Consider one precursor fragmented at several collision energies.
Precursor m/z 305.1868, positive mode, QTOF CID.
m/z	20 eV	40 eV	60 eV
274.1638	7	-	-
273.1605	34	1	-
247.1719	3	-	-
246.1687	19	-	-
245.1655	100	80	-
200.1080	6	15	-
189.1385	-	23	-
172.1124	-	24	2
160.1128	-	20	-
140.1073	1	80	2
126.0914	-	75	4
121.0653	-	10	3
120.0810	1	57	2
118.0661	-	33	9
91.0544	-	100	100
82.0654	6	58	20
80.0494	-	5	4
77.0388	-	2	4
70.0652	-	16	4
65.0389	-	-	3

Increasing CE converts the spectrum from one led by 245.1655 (C15H21N2O+) to one led by 91.0544 (C7H7+).
{"adduct": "[M+H]+", "fragments": "273.1605 C16H21N2O2+, 245.1655 C15H21N2O+, 200.1080 C13H14NO+, 189.1385 C12H17N2+, 172.1124 C12H14N+, 160.1128 C11H14N+, 140.1073 C8H14NO+, 126.0914 C7H12NO+", "formula": "C17H24N2O3", "smiles": "CCC(=O)NC1CCN(C(=O)C(OC)c2ccccc2)CC1", "name": "N-{1-[(2R)-2-methoxy-2-phenylacetyl]piperidin-4-yl}propanamide"}
